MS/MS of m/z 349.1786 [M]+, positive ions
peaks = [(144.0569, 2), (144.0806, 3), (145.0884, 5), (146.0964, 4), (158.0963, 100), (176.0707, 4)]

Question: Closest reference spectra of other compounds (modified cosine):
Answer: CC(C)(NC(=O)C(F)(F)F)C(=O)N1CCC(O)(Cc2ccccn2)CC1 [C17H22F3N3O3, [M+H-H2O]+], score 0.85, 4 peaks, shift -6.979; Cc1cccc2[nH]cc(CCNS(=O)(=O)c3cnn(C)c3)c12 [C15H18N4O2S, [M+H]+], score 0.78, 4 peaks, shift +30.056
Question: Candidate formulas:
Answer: C21H23N3O2 (+0.3 ppm), C10H26ClF2N7O2 (-3.7 ppm), C16H23F4N3O (+4.1 ppm), C19H28NO3P (-4.4 ppm); 21 CHNOPSFCl formulas within 5 ppm
Question: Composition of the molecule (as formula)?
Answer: C21H23N3O2
Question: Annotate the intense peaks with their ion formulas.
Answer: 176.0707 C10H10NO2+; 158.0963 C11H12N+; 146.0964 C10H12N+; 145.0884 C10H11N+
Question: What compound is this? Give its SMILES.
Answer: Cc1[nH]c2ccccc2c1CCNCc1ccc(C=CC(=O)NO)cc1
Question: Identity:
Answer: Panobinostat
Question: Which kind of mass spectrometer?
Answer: Orbitrap ID-X
Question: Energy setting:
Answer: NCE 20%
